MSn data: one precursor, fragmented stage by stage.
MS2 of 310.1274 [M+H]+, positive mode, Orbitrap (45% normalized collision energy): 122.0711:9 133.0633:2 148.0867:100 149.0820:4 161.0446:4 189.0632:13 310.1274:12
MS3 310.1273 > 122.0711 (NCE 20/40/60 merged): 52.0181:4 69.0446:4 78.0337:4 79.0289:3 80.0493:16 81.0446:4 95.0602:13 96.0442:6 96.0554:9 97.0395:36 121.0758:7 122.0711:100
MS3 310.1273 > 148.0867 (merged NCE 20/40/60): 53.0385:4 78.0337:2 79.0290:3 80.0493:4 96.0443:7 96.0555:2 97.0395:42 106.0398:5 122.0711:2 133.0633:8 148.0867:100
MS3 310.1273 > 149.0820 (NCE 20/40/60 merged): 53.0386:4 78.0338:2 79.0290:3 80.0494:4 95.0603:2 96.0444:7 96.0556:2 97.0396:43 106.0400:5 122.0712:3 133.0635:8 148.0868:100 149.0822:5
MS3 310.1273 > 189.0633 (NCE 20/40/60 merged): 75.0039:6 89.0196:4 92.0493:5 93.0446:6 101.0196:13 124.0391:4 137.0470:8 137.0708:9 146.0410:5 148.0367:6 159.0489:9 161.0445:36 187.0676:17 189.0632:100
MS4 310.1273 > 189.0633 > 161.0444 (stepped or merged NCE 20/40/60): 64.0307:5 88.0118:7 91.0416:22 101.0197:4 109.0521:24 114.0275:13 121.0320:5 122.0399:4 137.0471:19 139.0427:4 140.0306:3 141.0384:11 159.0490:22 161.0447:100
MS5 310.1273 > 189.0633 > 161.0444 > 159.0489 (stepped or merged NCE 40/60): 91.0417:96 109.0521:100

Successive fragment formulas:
C14H15F3N5+ -(C8H7F3N2)-> C6H8N3+
C14H15F3N5+ -(C6H5F3N2)-> C8H10N3+
C14H15F3N5+ -(C7H6F3N)-> C7H9N4+
C14H15F3N5+ -(C6H7N3)-> C8H8F3N2+ -(CH2N)-> C7H6F3N+
Suggest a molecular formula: C14H14F3N5. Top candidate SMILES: FC(F)(F)c1cc(N2CCN(c3ncccn3)CC2)ccn1.
